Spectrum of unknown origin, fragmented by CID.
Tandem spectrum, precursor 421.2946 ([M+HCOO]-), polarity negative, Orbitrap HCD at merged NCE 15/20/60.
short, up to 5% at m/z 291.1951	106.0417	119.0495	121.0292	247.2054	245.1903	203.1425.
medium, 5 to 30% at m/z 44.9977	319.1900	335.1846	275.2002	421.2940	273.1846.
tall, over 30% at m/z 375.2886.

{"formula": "C24H40O3", "smiles": "CC(CCC(=O)O)C1CCC2C3CCC4CC(O)CCC4(C)C3CCC12C", "name": "Lithocholic acid"}
